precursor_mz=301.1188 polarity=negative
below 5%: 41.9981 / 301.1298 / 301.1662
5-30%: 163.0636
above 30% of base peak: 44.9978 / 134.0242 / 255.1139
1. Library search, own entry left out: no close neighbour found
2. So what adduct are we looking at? [M+HCOO]-
3. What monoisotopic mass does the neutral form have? 256.1212
4. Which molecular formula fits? C15H16N2O2
5. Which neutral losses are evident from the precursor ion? CH2O2 (formic acid from the adduct) to 255.1139
6. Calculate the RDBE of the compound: 9
7. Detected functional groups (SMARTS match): amide; benzene ring; pyridine
8. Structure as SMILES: CCC(=O)Nc1cccc(OCc2cccnc2)c1
9. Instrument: Orbitrap ID-X
10. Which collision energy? NCE 15/20/60 merged
